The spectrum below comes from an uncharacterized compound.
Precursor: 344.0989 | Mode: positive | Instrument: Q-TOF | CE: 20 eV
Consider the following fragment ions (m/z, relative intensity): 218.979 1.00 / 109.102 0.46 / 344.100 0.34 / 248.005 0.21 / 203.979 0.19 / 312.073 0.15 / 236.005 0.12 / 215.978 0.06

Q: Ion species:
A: [M+H]+
Q: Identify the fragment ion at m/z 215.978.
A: C7H6NO3S2+
Q: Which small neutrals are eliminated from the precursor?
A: CH4O (methanol) to 312.073
Q: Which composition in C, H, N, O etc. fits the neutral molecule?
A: C15H21NO4S2
Q: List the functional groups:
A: ester; methoxy; sulfonamide; thiophene
Q: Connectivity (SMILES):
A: C1CCC=C(CCNS(=O)(=O)c2c(C)csc2C(=O)OC)C1
Q: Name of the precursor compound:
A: methyl 3-{[2-(cyclohex-1-en-1-yl)ethyl]sulfamoyl}-4-methylthiophene-2-carboxylate
